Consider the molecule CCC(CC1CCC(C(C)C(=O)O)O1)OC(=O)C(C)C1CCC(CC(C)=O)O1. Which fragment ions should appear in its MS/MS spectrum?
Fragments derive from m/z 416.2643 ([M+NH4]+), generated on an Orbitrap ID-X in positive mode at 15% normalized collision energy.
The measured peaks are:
>30%	201.112 199.133 183.102
5-30%	399.238 381.227 181.123 165.091 143.070
